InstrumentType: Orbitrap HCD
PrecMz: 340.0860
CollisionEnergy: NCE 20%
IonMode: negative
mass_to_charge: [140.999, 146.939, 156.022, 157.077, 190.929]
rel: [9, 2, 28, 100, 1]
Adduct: [M-H]-
Neutral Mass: 341.0931
Formula: C18H16ClN3O2
Fragments: 157.077 C10H9N2-; 156.022 C7H7ClNO-
Smiles: COc1ccc(Cl)cc1NC(=O)Nc1cc(C)nc2ccccc12
